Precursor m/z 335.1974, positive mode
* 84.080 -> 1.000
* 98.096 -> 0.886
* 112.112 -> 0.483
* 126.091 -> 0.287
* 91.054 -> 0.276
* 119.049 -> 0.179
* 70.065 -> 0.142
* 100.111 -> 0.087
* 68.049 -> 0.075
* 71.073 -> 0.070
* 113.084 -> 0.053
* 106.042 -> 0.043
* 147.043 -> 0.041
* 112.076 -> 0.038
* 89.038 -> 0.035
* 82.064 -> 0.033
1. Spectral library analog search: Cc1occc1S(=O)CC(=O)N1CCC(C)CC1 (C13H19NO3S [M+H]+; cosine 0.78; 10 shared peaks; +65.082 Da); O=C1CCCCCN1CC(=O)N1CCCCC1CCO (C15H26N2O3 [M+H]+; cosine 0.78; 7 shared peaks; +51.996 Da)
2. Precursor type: [M+H]+
3. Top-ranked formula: C18H26N2O4
4. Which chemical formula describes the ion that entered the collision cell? C18H27N2O4+
5. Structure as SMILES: CC1CCN(C(=O)COc2ccc(CC(=O)NCCO)cc2)CC1
6. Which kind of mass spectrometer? Bruker timsTOF Pro 2
7. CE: 60 eV
8. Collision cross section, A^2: 180.2
